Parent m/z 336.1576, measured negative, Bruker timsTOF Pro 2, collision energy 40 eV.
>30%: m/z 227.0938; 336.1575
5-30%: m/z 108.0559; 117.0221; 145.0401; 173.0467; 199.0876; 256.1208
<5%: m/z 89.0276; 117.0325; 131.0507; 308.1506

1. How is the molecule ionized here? [M-H]-
2. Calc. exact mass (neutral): 337.1651
3. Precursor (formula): C17H18N7O-
4. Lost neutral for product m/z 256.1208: C4H4N2
5. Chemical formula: C17H19N7O
6. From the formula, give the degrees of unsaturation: 12
7. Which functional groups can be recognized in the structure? amide; aniline nitrogen; benzene ring; piperidine
8. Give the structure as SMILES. C1(N(C)c2cccnn2)CCN(C(=O)c2ccc3[nH]nnc3c2)CC1
